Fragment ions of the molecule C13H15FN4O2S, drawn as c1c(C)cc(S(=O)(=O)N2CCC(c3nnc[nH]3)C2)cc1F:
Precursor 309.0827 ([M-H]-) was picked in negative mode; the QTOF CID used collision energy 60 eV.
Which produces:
[137.083]=12 (C6H9N4-); [125.040]=4; [124.056]=6; [109.045]=38; [108.056]=100 (C5H6N3-); [107.048]=7; [94.040]=43 (C4H4N3-); [92.025]=2 (C4H2N3-); [89.039]=30 (C7H5-); [82.040]=3 (C3H4N3-); [81.033]=4
Ion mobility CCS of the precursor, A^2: 171.4
